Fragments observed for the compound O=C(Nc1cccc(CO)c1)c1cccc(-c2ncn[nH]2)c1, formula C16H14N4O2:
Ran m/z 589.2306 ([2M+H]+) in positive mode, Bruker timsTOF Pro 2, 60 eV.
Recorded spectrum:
strong (>30%): 277.109 [C16H13N4O+]
medium (5-30%): 132.045 [C8H6NO+] 172.050 [C9H6N3O+]
CCS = 223.3
